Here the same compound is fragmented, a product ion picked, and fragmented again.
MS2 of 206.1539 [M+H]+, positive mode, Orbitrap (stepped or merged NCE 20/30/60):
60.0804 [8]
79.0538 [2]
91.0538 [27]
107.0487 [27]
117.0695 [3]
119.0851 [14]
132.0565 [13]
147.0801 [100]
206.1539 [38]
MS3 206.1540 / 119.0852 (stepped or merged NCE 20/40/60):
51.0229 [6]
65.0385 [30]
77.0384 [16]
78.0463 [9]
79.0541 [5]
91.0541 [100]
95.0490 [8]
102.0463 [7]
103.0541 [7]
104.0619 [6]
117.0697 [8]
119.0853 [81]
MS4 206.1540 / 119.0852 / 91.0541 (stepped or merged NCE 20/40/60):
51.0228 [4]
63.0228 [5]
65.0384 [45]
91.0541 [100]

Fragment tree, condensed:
C13H20NO+, minus C4H9NO gives C9H11+, minus C2H4 gives C7H7+
Question: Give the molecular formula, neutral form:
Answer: C13H19NO
Question: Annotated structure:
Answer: CCCNC1CCc2c(O)cccc2C1
